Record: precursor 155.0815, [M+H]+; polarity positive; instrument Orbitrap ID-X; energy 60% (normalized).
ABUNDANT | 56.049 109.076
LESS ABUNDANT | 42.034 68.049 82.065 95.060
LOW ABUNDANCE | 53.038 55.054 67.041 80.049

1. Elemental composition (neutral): C7H10N2O2
2. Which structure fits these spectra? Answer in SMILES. c1nn(C)c(C)c1CC(=O)O
